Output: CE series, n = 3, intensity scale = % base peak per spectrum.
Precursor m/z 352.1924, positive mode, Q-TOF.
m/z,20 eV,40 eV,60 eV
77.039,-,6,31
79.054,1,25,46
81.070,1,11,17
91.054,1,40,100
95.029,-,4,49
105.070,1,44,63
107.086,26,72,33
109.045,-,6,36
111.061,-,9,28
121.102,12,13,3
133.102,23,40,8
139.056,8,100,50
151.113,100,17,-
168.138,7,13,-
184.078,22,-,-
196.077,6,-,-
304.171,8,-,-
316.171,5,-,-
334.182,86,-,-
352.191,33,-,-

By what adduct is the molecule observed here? [M+H]+. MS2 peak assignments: 334.182 C19H25FNO3+, 184.078 C9H11FNO2+, 168.138 C10H18NO+, 139.056 C8H8FO+, 121.102 C9H13+, 111.061 C7H8F+, 109.045 C7H6F+, 107.086 C8H11+. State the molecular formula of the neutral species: C19H26FNO4. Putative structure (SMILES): CC(Oc1cccc(F)c1)C(=O)NCC1CCC2(CCOCC2)C1O.
